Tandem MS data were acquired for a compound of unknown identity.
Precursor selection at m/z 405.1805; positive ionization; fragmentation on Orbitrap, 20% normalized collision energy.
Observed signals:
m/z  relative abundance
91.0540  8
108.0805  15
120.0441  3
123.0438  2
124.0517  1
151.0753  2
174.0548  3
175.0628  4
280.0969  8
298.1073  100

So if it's [M+H]+, the molecule itself is 405.1805 - 1.0073 = 404.1732 Da.
5 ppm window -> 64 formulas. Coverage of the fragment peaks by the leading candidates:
C14H22F2N8O4 0.0 ppm, 100%
C24H24N2O4 -0.9 ppm, 100%
C19H25ClN6O2 +1.2 ppm, 100%
C18H25N6O3P +1.6 ppm, 100%
C17H24N8O2S -2.6 ppm, 100%
Coverage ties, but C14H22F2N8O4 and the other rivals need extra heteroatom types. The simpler C24H24N2O4 is right (-0.9 ppm; RDBE 14).
Interpretation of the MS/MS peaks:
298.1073 C17H16NO4+, loss of C7H9N
280.0969 C17H14NO3+, loss of C7H11NO
175.0628 C10H9NO2+, loss of C14H16NO2
108.0805 C7H10N+, loss of C17H15NO4
91.0540 C7H7+, loss of C17H18N2O4; benzyl/tropylium
Substructures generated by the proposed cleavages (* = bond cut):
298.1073 *C(=O)c1ccccc1NC(=O)C(C)Oc1ccc(OC)cc1
175.0628 *C(=O)c1ccccc1NC(=O)C(*)C
108.0805 *NCc1ccccc1
91.0540 *Cc1ccccc1
Here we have N-benzyl-2-{[2-(4-methoxyphenoxy)propanoyl]amino}benzamide, C24H24N2O4, whose SMILES is COc1ccc(OC(C)C(=O)Nc2ccccc2C(=O)NCc2ccccc2)cc1.
Stereochemistry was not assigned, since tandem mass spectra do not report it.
